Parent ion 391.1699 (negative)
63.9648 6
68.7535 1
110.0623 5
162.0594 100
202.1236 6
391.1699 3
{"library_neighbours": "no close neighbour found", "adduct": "[M-H]-", "neutral_mass": "392.1770", "formula": "C20H28N2O4S", "smiles": "CC1CCS(=O)(=O)CCN1C(=O)NC1CC2(CCCC2)Oc2ccccc21", "instrument": "Bruker timsTOF Pro 2", "collision_energy": "stepped 20/40/60 eV", "ccs": "205.8"}
